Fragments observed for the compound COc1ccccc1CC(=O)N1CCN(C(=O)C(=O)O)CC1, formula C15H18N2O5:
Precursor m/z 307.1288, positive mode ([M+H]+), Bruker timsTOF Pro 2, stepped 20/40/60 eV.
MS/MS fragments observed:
MAJOR [over 30%] at m/z 87.091 [C4H11N2+]; 91.054 [C7H7+]; 115.087 [C5H11N2O+]; 121.065 [C8H9O+].
MODERATE [5 to 30%] at m/z 263.138 [C14H19N2O3+].
MINOR [up to 5%] at m/z 77.038 [C6H5+]; 85.075 [C4H9N2+]; 134.059 [C8H8NO+].
Ion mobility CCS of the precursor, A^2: 170.5
